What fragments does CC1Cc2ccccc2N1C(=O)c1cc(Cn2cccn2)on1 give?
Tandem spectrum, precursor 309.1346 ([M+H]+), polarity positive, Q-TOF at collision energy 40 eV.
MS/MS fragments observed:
strong (>30%): 115.055 [C9H7+] 117.058 [C8H7N+] 118.065 [C8H8N+] 132.045 [C8H6NO+] 132.081 [C9H10N+] 142.066 [C10H8N+] 160.076 [C10H10NO+]
medium (5-30%): 91.055 [C7H7+] 130.066 [C9H8N+] 131.073 [C9H9N+] 140.050 [C10H6N+]
weak (<5%): 81.046 [C4H5N2+] 105.071 [C8H9+] 148.051 [C7H6N3O+] 213.102 [C13H13N2O+]
Collision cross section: 172.4
